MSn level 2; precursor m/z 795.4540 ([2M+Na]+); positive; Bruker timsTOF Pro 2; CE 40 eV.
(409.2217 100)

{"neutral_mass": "386.2318", "formula": "C21H30N4O3", "fragments": "409.2217 C21H30N4NaO3+"}
